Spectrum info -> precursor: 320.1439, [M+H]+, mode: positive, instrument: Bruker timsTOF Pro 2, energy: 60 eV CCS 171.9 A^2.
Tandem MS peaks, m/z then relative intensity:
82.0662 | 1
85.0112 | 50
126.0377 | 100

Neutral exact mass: 319.1354
Formula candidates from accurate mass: C8H23ClFN7OS (+2.8 ppm), C16H21N3O2S (+3.7 ppm), C21H21NS (-8.9 ppm); 43 CHNOPSFCl formulas within 10 ppm
State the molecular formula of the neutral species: C16H21N3O2S
Sum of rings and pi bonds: 8
Molecular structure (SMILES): c1ccc(OCCNC(=O)NC(C)c2csc(C)n2)c(C)c1
